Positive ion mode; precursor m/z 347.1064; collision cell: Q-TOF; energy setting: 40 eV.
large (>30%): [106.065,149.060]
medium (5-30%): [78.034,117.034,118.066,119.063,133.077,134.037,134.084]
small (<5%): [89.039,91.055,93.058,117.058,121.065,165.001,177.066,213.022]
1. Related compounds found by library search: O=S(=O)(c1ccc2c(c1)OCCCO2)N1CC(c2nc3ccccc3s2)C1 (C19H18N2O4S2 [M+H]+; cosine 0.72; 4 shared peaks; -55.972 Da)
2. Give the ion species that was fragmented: [M+H]+
3. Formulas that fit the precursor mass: C17H18N2O4S (+1.1 ppm), C11H24Cl2N4O2S (-1.7 ppm), C13H25F2O2PS2 (-3.0 ppm), C10H15FN8O3S (+5.6 ppm); 93 CHNOPSFCl formulas within 10 ppm
4. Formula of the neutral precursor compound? C17H18N2O4S
5. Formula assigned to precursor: C17H19N2O4S+
6. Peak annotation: 149.060 C9H9O2+, 134.084 C8H10N2+, 134.037 C8H6O2+, 133.077 C8H9N2+, 118.066 C8H8N+, 117.034 C8H5O+, 106.065 C7H8N+, 78.034 C5H4N+
7. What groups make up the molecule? ester, methoxy, sulfonamide, benzene ring, pyridine
8. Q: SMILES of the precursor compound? COC(=O)c1cc(S(=O)(=O)N2CC(c3ccccn3)C2)ccc1C
